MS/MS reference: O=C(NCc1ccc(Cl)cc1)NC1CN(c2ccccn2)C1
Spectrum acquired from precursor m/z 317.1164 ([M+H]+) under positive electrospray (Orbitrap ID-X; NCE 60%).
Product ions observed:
strong (>30%): 107.060 176.082
medium (5-30%): 133.076 125.015 96.044
weak (<5%): 95.060
